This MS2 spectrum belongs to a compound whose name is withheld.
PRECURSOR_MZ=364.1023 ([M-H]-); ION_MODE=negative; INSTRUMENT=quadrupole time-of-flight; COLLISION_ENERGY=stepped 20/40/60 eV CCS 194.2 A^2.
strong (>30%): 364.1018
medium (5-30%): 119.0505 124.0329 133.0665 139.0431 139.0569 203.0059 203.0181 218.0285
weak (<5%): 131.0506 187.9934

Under [M-H]-, neutral M equals 364.1023 + 1.0073 = 365.1096 Da.
103 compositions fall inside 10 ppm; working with C18H20FNO4S (-0.4 ppm; RDBE 9).
Observed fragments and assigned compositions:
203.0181 C8H8FO3S-, loss of C10H11NO
203.0059 C7H6FNO3S-, loss of C11H13O
139.0569 C8H8FO-, loss of C10H11NO3S
124.0329 C7H5FO-, loss of C11H14NO3S
119.0505 C8H7O-, loss of C10H12FNO3S
Result: N-[(3,4-dihydro-2H-1-benzopyran-4-yl)methyl]-3-fluoro-4-methoxy-2-methylbenzene-1-sulfonamide | C18H20FNO4S | COc1ccc(S(=O)(=O)NCC2CCOc3ccccc32)c(C)c1F
